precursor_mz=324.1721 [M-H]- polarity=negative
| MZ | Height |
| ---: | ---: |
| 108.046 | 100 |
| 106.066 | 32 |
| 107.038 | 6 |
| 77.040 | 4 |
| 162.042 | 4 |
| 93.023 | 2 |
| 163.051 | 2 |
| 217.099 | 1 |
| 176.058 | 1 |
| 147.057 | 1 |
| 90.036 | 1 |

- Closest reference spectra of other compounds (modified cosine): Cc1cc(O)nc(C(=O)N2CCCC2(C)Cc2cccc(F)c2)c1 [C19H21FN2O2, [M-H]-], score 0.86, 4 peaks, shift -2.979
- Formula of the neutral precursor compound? C19H23N3O2
- Assign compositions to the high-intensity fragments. 162.042 C8H6N2O2-, 108.046 C6H6NO-, 107.038 C6H5NO-, 106.066 C7H8N-, 77.040 C6H5-
- SMILES: Cc1cc(O)nc(C(=O)N2CCC(N(C)c3ccccc3)CC2)c1
- Which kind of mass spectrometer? Bruker timsTOF Pro 2
- Which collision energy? 60 eV
- Collision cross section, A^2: 189.5
